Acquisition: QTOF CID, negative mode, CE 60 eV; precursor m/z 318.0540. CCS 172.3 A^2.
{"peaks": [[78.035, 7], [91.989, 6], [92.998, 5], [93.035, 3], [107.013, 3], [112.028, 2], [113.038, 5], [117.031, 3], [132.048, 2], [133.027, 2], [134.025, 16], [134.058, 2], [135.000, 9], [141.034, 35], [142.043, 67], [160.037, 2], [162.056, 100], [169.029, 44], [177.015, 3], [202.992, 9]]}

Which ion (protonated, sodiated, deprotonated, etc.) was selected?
[M-H]-
Q: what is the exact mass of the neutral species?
319.0611
Which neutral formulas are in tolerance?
C16H14ClNO4 (+0.4 ppm), C14H10FN3O5 (+2.6 ppm), C12H10ClN7O2 (+8.9 ppm), C17H12F3NS (-9.3 ppm); 73 CHNOPSFCl formulas within 10 ppm
What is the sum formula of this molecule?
C16H14ClNO4
Assign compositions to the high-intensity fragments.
202.992 C11H4ClO2-; 169.029 C11H5O2-; 162.056 C9H8NO2-; 141.034 C10H5O-; 134.025 C7H4NO2-
Putative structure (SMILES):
O=C(O)C1CCCN1C(=O)c1ccc(-c2ccccc2Cl)o1
